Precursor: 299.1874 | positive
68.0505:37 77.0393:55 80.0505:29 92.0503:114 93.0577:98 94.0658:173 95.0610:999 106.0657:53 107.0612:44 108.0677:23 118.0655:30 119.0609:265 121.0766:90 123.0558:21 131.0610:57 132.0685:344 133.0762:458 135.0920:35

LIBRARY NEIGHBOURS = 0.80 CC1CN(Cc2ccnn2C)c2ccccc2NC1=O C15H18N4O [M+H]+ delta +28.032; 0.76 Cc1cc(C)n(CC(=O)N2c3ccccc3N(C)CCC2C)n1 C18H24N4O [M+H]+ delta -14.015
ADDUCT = [M+H]+
FORMULA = C17H22N4O
PRECURSOR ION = C17H23N4O+
FRAGMENTS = 133.0762 C8H9N2+, 132.0685 C8H8N2+, 95.0610 C5H7N2+
DIAGNOSTIC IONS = 77.0393 = phenyl
GROUPS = amide, aniline nitrogen, benzene ring, pyrazole
SMILES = CC(C)C1CN(C(=O)Cc2cnn(C)c2)c2ccccc2N1
NAME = 2-(1-methyl-1H-pyrazol-4-yl)-1-[3-(propan-2-yl)-1,2,3,4-tetrahydroquinoxalin-1-yl]ethan-1-one
INSTRUMENT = Bruker timsTOF Pro 2
COLLISION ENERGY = 60 eV
CCS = 180.7
